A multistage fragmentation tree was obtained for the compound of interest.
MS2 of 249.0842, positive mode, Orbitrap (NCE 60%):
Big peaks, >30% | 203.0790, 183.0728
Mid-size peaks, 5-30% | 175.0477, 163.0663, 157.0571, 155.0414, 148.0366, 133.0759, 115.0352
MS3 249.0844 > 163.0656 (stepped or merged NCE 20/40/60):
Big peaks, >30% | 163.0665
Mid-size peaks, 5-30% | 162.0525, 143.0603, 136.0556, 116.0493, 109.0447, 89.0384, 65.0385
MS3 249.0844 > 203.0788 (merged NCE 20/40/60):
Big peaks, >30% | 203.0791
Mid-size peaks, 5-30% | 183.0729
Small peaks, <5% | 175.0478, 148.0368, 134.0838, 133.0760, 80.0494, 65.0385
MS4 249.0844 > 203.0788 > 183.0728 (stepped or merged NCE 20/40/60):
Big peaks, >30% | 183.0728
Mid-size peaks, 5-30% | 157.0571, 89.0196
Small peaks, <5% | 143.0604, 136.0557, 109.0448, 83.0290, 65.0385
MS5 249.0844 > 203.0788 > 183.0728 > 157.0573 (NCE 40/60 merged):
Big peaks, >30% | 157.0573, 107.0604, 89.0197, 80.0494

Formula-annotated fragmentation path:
C10H12F3N2O2+ -(CH4F2O2)-> C9H8FN2+
C10H12F3N2O2+ -(CH2O2)-> C9H10F3N2+ -(FH)-> C9H9F2N2+ -(C2H2)-> C7H7F2N2+
{"adduct": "[M+H]+", "formula": "C10H11F3N2O2", "smiles": "CC(C(=O)O)n1nc(C(F)(F)F)c2c1CCC2"}
